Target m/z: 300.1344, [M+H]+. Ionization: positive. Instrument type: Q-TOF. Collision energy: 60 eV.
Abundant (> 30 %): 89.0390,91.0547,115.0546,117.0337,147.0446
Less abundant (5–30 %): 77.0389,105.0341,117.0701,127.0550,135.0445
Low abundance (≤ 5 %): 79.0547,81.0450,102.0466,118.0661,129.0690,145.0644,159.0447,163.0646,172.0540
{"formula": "C16H17N3O3", "smiles": "O=C(Cn1cccn1)NCC1(c2ccc3c(c2)OCO3)CC1", "name": "N-{[1-(1,3-dioxaindan-5-yl)cyclopropyl]methyl}-2-(1H-pyrazol-1-yl)acetamide"}
